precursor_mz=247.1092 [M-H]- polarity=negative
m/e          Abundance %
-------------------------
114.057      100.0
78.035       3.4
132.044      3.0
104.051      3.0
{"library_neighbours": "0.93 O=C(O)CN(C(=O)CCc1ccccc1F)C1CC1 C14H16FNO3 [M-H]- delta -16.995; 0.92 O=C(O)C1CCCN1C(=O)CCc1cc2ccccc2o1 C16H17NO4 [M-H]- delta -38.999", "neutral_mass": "248.1161", "formula": "C13H16N2O3", "fragments": "132.044 C8H6NO-; 114.057 C5H8NO2-; 78.035 C5H4N-", "smiles": "O=C(O)C1CCCN1C(=O)CCc1ccncc1", "instrument": "Bruker timsTOF Pro 2", "collision_energy": "40 eV", "ccs": "158.4"}
